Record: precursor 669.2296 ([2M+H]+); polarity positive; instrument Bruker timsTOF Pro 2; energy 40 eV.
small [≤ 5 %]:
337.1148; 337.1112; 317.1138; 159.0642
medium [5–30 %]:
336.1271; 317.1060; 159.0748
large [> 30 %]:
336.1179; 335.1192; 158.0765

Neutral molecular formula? C15H18N4O3S
Top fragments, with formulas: 158.0765 C6H12N3S+
Connectivity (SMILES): C(C)(C)(C)c1nnc(NC(=O)NCc2cccc(C(=O)O)c2)s1
